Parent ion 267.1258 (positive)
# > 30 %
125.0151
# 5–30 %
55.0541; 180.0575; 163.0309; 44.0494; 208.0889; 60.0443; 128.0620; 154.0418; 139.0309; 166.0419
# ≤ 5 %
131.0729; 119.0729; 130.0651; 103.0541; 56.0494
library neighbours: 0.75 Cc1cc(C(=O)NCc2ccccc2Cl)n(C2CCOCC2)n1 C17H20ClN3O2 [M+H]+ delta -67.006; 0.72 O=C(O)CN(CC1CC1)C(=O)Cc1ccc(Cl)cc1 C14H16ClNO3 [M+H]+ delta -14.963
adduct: [M+H]+
neutral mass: 266.1186
formula: C14H19ClN2O
diagnostic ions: 125.0151 = chlorobenzyl
smiles: CC(=O)NC1CCNC(Cc2ccc(Cl)cc2)C1
instrument: Orbitrap ID-X
collision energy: NCE 60%
